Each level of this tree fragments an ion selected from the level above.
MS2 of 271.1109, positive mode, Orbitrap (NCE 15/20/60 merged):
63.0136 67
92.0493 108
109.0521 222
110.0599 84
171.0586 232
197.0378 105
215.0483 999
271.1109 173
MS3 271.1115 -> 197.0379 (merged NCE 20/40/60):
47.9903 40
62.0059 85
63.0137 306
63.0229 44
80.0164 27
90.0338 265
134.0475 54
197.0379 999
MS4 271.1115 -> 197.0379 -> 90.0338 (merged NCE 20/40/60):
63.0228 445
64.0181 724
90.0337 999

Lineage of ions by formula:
C12H19N2O3S+ -(C4H10O)-> C8H9N2O2S+ -(C2H5NO2S)-> C6H4N+
adduct: [M+H]+
formula: C12H18N2O3S
smiles: CC(C)(C)OC(=O)Nc1cccc(S(C)(=N)=O)c1
